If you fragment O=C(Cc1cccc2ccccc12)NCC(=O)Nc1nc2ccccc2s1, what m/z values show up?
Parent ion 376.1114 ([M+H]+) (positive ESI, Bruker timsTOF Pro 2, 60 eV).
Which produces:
dominant: 141.0705 / 151.0330
intermediate: 92.0496 / 109.0107 / 115.0545 / 124.0219 / 153.0704
Collision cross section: 187.7
